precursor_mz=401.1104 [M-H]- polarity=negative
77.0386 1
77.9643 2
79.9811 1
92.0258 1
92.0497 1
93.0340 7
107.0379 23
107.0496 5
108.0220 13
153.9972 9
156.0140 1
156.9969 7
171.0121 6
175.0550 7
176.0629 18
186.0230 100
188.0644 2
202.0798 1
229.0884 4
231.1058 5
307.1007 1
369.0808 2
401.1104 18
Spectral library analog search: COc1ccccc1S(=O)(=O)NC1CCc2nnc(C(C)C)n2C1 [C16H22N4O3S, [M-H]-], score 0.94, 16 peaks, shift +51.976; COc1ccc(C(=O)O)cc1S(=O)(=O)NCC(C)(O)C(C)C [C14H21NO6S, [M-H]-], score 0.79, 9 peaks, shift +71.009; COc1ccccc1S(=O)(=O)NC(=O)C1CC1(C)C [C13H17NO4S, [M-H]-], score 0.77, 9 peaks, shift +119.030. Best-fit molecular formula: C19H19FN4O3S. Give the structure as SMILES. COc1ccccc1S(=O)(=O)NC1CCc2nnc(-c3ccc(F)cc3)n2C1. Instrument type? Bruker timsTOF Pro 2. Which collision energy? 40 eV. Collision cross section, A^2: 190.3.
